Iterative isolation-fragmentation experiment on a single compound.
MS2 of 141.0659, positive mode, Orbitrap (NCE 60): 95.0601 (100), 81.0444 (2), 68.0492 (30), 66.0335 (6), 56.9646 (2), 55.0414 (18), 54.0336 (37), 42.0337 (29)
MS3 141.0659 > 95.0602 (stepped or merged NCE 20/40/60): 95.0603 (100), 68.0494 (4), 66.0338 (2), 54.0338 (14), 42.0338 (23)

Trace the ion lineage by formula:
C6H9N2O2+ -(CH2O2)-> C5H7N2+
Adduct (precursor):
[M+H]+
Composition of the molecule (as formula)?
C6H8N2O2
Any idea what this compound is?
2-(1-methyl-1H-pyrazol-4-yl)acetic acid
Please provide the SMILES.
C(C(=O)O)c1cnn(C)c1
